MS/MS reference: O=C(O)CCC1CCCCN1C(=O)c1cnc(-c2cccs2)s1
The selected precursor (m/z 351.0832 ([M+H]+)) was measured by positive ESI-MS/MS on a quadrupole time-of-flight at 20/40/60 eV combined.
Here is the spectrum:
351.0843 100 C16H19N2O3S2+
165.9785 80 C7H4NS2+
193.9735 80 C8H4NOS2+
140.1075 21 C8H14NO+
167.9940 12 C7H6NS2+
138.0918 10 C8H12NO+
95.0859 9 C7H11+
167.9740 8
122.0064 7
123.0809 5 C8H11O+
81.0704 4 C6H9+
CCS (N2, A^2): 180.3
